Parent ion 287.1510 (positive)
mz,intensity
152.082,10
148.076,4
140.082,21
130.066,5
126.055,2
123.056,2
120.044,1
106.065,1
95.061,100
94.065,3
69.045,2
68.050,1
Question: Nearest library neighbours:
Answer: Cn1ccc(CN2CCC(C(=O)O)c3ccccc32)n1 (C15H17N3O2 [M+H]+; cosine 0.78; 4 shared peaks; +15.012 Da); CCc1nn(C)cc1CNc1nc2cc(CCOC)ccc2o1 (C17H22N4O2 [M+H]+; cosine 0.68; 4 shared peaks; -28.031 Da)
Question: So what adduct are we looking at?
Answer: [M+H]+
Question: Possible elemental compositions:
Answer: C15H18N4O2 (+2.6 ppm), C7H23ClN8S (-6.2 ppm), C11H24ClFN2O3 (-7.8 ppm); 22 CHNOPSFCl formulas within 10 ppm
Question: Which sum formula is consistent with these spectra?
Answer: C15H18N4O2
Question: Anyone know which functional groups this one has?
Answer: amide; benzene ring; pyrazole
Question: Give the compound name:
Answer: N-[2-(phenylcarbamoyl)ethyl]-2-(1H-pyrazol-1-yl)propanamide
Question: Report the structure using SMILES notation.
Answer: CC(C(=O)NCCC(=O)Nc1ccccc1)n1cccn1
Question: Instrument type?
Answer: Bruker timsTOF Pro 2
Question: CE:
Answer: 40 eV
Question: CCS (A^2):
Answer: 158.9
